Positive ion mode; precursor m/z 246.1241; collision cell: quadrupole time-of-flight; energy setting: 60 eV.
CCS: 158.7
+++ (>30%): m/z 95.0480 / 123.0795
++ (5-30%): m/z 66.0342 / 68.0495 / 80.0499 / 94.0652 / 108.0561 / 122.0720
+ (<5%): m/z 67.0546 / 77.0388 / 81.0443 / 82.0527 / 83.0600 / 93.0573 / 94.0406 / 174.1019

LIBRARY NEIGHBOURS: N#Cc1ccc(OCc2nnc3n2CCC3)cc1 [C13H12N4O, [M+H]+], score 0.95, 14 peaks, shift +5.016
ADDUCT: [M+H]+
NEUTRAL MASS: 245.1164
FORMULA: C13H15N3O2
PRECURSOR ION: C13H16N3O2+
RDBE: 8
SMILES: COc1ccc(OCc2nnc3n2CCC3)cc1
